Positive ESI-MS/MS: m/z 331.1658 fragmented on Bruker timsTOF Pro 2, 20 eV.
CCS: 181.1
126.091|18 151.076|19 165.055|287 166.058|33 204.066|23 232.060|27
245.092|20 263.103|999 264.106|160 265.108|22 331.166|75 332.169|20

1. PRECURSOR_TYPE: [M+H]+
2. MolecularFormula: C18H22N2O4
3. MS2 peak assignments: 263.103 C13H15N2O4+
4. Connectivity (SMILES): COc1ccc(OC)c(-c2cc(C(=O)N(C)C3CCCC3)no2)c1
